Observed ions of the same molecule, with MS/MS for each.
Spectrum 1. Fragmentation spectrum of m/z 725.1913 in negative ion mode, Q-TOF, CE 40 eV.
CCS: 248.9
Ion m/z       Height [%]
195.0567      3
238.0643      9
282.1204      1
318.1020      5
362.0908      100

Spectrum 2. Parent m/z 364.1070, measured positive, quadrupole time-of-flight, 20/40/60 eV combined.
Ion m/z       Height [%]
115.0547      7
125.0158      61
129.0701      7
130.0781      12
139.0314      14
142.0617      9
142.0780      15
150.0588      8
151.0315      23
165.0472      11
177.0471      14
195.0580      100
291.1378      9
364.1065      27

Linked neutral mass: 363.0993 from 725.1913 as [2M-H]-; 363.0997 from 364.1070 as [M+H]+
Q: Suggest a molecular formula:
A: C17H18ClN3O4
Q: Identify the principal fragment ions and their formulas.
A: from the [M+H]+ precursor, 195.0580 C11H12ClO+; 151.0315 C9H8Cl+; 142.0780 C11H10+; 139.0314 C8H8Cl+; 125.0158 C7H6Cl+
Q: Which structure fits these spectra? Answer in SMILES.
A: O=C(O)Cn1ccc(NC(=O)C2(c3ccccc3Cl)CCOCC2)n1
Q: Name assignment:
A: 2-{3-[4-(2-chlorophenyl)oxane-4-amido]-1H-pyrazol-1-yl}acetic acid
